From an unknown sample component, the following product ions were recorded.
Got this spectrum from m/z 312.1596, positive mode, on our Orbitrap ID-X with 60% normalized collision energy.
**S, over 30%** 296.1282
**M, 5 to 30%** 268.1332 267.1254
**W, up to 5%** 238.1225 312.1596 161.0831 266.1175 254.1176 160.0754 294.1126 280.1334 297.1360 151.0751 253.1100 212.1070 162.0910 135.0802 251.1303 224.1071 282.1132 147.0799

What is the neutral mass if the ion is [M+H]+? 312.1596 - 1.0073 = 311.1523 Da.
Entry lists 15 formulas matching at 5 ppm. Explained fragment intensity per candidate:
C10H23FN5O3P +0.2 ppm, 96%
C11H23ClFN5O2 -0.3 ppm, 94%
C19H21NO3 +0.6 ppm, 95%
C12H21N7OS -1.6 ppm, 77%
C9H19F2N7O3 +1.9 ppm, 95%
Tie-break: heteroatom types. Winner C19H21NO3 (+0.6 ppm, RDBE 10); runner-up C10H23FN5O3P needs more element kinds.
The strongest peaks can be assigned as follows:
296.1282 C18H18NO3+, loss of CH4
268.1332 C17H18NO2+, loss of C2H4O
267.1254 C17H17NO2+, loss of C2H5O
238.1225 C16H16NO+, loss of C3H6O2 (methyl acetate or propionic acid)
161.0831 C10H11NO+, loss of C9H11O2
Record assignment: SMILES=COc1ccc2c(c1)CCN=C2Cc1ccc(OC)c(OC)c1; formula=C19H21NO3
